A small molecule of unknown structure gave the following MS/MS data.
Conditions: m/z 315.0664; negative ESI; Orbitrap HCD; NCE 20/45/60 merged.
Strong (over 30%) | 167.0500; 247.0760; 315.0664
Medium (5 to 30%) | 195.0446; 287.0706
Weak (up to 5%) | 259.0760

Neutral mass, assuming [M-H]-: 315.0664 + 1.0073 = 316.0737 Da.
Candidate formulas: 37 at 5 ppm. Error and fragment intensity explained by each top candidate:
C20H12O4 +0.4 ppm, 100%
C10H10F2N6O4 +1.6 ppm, 100%
C13H12N6O2S -1.8 ppm, 100%
Candidate C20H12O4 preferred (+0.4 ppm, RDBE 15); candidates such as C10H10F2N6O4 achieve the same coverage only with more heteroatom kinds.
With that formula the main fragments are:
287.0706 C19H11O3-, loss of carbon monoxide (CO)
195.0446 C13H7O2-, loss of C7H4O2
167.0500 C12H7O-, loss of C8H4O3
Output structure O=C(Oc1ccccc1)c1cc2c(ccc3ccccc32)oc1=O, formula C20H12O4.
